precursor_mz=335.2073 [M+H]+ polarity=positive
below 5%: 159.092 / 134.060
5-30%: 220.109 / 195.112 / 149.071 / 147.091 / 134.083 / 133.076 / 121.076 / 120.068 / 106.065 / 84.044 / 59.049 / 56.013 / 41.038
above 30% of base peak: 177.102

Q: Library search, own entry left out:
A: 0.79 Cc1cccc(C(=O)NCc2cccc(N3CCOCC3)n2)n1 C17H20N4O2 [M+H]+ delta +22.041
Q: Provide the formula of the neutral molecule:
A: C17H26N4O3
Q: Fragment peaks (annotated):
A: 177.102 C10H13N2O+; 84.044 C4H6NO+; 56.013 C2H2NO+
Q: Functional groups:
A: urea; pyridine; morpholine
Q: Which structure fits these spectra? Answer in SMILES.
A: CC1CN(C(=O)NCc2cccc(N3CCOCC3)n2)C(C)CO1
Q: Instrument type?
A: Orbitrap ID-X
Q: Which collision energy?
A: 60% (normalized)
